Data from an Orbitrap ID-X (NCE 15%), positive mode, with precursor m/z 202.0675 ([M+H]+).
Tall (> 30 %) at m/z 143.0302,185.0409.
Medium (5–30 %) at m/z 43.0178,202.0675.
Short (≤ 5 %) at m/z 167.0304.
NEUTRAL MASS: 201.0601
PRECURSOR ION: C9H10F2NO2+
FORMULA: C9H9F2NO2
GROUPS: carboxylic acid, primary amine, benzene ring, aryl fluoride
SMILES: NC(CC(=O)O)c1ccc(F)cc1F
